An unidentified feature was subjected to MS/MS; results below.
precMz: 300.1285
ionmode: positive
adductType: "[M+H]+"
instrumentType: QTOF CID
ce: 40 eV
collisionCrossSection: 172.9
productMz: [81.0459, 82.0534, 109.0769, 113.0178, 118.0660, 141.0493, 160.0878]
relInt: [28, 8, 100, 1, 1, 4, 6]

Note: [M+H]+ assumed; M = 300.1285 - 1.0073 = 299.1212 Da.
30 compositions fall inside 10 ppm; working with C15H17N5S (+2.5 ppm; RDBE 10).
The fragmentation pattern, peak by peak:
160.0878 C9H10N3+, loss of C6H8N2S
141.0493 C6H9N2S+, loss of C9H9N3
109.0769 C6H9N2+, loss of C9H9N3S
82.0534 C4H6N2+, loss of C11H12N3S
81.0459 C4H5N2+, loss of C11H13N3S
Bond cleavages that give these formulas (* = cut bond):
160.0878 *c1nnc(-c2ccc(C)cc2)[nH]1
141.0493 *SCc1nccn1CC
109.0769 *Cc1nccn1CC
The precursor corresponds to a C15H17N5S species with structure CCn1ccnc1CSc1nnc(-c2ccc(C)cc2)[nH]1.
